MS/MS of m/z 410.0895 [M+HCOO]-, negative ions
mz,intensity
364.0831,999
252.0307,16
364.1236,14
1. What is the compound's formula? C15H18F3NO4S
2. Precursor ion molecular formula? C16H19F3NO6S-
3. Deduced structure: CS(=O)(=O)c1cc(CNC(=O)C2(O)CCCC2)cc(C(F)(F)F)c1
4. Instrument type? Orbitrap ID-X
5. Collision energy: NCE 20%
